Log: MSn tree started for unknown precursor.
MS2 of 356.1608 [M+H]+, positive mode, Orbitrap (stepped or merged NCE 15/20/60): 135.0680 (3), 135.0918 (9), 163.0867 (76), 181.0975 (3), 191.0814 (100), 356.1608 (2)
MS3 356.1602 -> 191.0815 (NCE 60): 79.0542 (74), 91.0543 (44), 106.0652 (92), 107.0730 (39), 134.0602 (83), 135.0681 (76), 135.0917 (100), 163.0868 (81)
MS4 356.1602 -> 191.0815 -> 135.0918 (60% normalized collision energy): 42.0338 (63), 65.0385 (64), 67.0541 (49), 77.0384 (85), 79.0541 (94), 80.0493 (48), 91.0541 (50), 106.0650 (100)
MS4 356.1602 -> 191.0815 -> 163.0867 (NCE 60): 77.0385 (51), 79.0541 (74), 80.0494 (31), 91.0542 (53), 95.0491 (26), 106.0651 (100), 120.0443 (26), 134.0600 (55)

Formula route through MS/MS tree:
C19H22N3O4+ -(C9H11NO2)-> C10H11N2O2+ -(C2O2)-> C8H11N2+
C19H22N3O4+ -(C9H11NO2)-> C10H11N2O2+ -(CO)-> C9H11N2O+
Neutral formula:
C19H21N3O4
Putative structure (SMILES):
C1CCc2nn(CC(=O)NC(Cc3ccccc3)C(=O)O)c(=O)cc2C1
